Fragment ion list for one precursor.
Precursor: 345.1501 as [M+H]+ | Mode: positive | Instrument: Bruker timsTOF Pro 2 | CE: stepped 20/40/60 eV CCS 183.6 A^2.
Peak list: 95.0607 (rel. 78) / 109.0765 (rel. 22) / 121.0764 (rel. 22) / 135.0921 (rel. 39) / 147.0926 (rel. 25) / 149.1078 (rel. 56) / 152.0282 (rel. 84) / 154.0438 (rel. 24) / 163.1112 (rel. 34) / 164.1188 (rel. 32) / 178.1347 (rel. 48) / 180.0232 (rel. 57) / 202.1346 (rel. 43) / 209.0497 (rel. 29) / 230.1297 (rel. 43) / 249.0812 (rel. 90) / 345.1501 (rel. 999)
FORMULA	C16H20N6OS
SMILES	C1C(c2cc(C)[nH]n2)CCCN1Cc1cc(=O)n2nc(C)sc2n1
NAME	2-methyl-7-{[3-(5-methyl-1H-pyrazol-3-yl)piperidin-1-yl]methyl}-5H-[1,3,4]thiadiazolo[3,2-a]pyrimidin-5-one
